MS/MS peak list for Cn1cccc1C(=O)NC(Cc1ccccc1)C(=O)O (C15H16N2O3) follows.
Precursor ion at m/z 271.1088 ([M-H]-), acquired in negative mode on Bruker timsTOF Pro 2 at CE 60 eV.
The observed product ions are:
strong (over 30%): [80.0516 [C5H6N-] / 91.0550 [C7H7-] / 116.0505 [C8H6N-]]
medium (5 to 30%): [103.0301 [C6H3N2-] / 105.0464 [C6H5N2-] / 117.0324 / 208.0746]
weak (up to 5%): [77.0395 [C6H5-] / 103.0554 [C8H7-]]
Ion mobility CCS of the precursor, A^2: 165.4
